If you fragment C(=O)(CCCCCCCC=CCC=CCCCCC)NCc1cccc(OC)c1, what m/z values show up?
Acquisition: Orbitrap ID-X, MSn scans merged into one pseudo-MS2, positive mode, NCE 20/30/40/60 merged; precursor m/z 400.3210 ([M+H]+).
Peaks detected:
**5-30%** 52.0307 [C4H4+] / 65.0384 [C5H5+] / 77.0384 [C6H5+] / 138.0908 [C8H12NO+] / 400.3206 [C26H42NO2+]
**>30%** 78.0463 [C6H6+] / 91.0540 [C7H7+] / 121.0645 [C8H9O+]
